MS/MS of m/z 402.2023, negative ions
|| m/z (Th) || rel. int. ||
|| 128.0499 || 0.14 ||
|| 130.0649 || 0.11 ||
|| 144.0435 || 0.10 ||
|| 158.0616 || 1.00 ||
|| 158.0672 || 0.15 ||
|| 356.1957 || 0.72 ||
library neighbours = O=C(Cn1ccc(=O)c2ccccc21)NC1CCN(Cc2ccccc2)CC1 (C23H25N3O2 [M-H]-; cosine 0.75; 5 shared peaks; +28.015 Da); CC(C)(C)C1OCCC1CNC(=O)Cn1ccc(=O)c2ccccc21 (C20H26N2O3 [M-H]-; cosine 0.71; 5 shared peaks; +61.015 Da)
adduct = [M+HCOO]-
candidate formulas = C15H28ClN7O (-0.8 ppm), C12H31N5O5S (-1.4 ppm), C20H27N3O3 (-3.2 ppm), C18H26F3N3O (+3.6 ppm), C17H28FN3O4 (-6.4 ppm); 38 CHNOPSFCl formulas within 10 ppm
formula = C20H27N3O3
fragments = 356.1957 C20H26N3O3-, 158.0616 C10H8NO-, 144.0435 C9H6NO-, 130.0649 C9H8N-, 128.0499 C9H6N-
rdbe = 9
smiles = COCCN1CCC(CNC(=O)Cn2ccc(=O)c3ccccc32)CC1
instrument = Bruker timsTOF Pro 2
collision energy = stepped 20/40/60 eV
ccs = 204.1
